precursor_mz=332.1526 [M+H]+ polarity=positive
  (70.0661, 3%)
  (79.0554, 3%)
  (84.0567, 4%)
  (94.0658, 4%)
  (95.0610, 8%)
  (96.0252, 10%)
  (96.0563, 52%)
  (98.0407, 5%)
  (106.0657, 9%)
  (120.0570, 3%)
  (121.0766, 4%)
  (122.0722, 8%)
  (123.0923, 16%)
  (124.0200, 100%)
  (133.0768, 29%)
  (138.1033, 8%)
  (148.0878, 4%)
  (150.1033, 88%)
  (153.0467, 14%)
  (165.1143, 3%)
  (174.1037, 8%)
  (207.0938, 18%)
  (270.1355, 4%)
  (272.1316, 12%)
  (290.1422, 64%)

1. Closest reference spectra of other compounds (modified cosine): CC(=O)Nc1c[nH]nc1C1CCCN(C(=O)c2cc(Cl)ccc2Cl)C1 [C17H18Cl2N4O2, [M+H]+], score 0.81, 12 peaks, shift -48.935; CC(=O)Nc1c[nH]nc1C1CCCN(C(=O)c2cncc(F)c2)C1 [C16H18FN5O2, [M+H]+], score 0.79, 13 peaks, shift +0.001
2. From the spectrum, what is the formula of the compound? C16H18FN5O2
3. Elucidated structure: CC(=O)Nc1c[nH]nc1C1CCCN(C(=O)c2ccncc2F)C1
4. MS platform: Bruker timsTOF Pro 2
5. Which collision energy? 40 eV
